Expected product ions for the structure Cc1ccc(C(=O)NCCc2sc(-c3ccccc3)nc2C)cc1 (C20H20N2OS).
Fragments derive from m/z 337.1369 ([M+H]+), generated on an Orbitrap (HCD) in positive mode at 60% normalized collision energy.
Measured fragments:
high (above 30% of base peak): 119.0487, 202.0684
mid (5-30%): 65.0382, 91.0538, 99.0259, 109.0644, 119.0598, 189.0605
low (below 5%): 58.9947, 97.0103, 104.0491, 188.0523
